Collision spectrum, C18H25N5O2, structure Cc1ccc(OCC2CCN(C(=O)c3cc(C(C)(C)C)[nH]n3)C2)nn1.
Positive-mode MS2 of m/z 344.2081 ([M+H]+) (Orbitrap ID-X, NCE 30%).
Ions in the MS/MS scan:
m/z|rel_int|Annotation
84.081|0.19|C5H10N+
149.107|0.02|C9H13N2+
151.087|0.14|C8H11N2O+
165.102|0.06|C9H13N2O+
169.097|1.00|
176.118|0.05|C10H14N3+
177.102|0.13|C10H13N2O+
180.113|0.25|C9H14N3O+
194.129|0.59|C10H16N3O+
220.108|0.02|C11H14N3O2+
234.161|0.42|C13H20N3O+
344.208|0.34|C18H26N5O2+
